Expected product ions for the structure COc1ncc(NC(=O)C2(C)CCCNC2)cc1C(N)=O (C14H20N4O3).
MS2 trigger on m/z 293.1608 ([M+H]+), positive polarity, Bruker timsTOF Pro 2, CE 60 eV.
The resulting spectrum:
68.049=11 (C4H6N+), 69.070=7 (C5H9+), 70.065=77 (C4H8N+), 79.055=8 (C6H7+), 82.065=13 (C5H8N+), 83.073=14 (C5H9N+),
93.045=12 (C5H5N2+), 96.081=10 (C6H10N+), 98.097=100 (C6H12N+), 108.033=21 (C5H4N2O+), 151.050=11 (C7H7N2O2+)
CCS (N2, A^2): 178.5
